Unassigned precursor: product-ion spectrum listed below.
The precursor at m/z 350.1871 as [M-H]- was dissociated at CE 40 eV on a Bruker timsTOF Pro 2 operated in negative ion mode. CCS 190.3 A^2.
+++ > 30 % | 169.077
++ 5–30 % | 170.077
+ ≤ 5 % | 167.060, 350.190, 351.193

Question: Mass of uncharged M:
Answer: 351.1947
Question: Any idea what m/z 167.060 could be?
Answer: C11H7N2-
Question: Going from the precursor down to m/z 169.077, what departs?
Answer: C10H15NO2
Question: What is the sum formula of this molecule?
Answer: C21H25N3O2
Question: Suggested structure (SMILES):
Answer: CC(C)C(=O)N1CCC(C(=O)Nc2ncccc2-c2ccccc2)CC1
